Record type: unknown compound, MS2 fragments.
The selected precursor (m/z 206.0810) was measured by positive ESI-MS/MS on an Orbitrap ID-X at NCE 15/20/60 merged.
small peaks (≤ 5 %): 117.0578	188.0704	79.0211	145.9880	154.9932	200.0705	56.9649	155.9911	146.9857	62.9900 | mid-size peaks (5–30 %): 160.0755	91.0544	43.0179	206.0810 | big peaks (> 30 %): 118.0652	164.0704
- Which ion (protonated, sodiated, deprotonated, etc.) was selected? [M+H]+
- MolecularFormula: C11H11NO3
- Identify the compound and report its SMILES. c12ccccc1N(C(C)=O)C(C(=O)O)C2
